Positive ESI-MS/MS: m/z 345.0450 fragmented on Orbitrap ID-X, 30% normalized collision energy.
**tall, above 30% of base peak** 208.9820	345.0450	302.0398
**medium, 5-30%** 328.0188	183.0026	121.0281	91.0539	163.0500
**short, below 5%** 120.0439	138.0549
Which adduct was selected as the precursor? [M+H]+. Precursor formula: C17H14ClN2O2S+. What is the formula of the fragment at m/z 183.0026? C9H8ClS+. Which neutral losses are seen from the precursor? H3N (ammonia) to 328.0188; CHNO (isocyanic acid) to 302.0398. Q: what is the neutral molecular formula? C17H13ClN2O2S. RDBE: 12. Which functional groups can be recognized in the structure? amide; benzene ring; thiophene; aryl chloride. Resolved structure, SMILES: Cc1ccc2c(Cl)c(C(=O)Nc3ccc(C(N)=O)cc3)sc2c1.
